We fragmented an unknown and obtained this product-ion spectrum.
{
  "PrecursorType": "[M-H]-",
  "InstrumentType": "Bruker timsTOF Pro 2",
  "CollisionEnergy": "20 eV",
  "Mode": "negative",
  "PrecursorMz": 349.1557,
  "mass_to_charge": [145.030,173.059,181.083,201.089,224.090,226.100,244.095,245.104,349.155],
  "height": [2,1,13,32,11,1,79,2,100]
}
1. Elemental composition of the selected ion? C19H20F3N2O-
2. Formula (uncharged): C19H21F3N2O
3. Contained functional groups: amide, primary amine, benzene ring, trifluoromethyl
4. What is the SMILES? c1(C(N)C(C)C(=O)NC(C)c2cccc(C(F)(F)F)c2)ccccc1
